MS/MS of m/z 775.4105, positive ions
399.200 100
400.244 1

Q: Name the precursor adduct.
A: [2M+Na]+
Q: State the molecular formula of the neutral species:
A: C19H28N4O4
Q: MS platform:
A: Bruker timsTOF Pro 2
Q: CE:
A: 20 eV
Q: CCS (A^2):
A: 272.2
